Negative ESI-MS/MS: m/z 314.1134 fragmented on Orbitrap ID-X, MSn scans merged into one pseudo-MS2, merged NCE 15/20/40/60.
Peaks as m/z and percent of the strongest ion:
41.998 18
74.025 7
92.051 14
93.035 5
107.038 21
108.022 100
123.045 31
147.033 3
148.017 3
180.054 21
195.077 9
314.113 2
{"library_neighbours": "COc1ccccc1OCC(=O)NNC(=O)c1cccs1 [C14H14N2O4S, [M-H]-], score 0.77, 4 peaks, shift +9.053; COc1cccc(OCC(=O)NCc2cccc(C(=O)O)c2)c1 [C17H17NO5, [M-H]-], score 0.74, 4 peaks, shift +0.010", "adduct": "[M-H]-", "candidate_formulas": "C10H18N7O3P (-0.6 ppm), C9H14FN9O3 (+1.0 ppm), C15H20F2NO2P (+2.2 ppm), C9H22FN5O2S2 (+2.5 ppm), C16H17N3O4 (-3.9 ppm); 20 CHNOPSFCl formulas within 5 ppm", "formula": "C16H17N3O4", "diagnostic_ions": "41.998 = cyanate", "smiles": "COc1ccccc1OCC(=O)NNC(=O)Nc1ccccc1", "name": "2-[(2-methoxyphenoxy)acetyl]-N-phenylhydrazinecarboxamide"}
